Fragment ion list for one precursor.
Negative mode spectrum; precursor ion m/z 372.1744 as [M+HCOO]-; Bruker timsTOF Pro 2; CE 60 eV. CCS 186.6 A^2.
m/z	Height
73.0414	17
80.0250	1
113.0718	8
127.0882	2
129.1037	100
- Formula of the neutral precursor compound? C16H23F2N3O2
- Enter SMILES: c1(F)ccc(F)c(C(CC)NC(=O)NCC(=O)NC(C)(C)C)c1
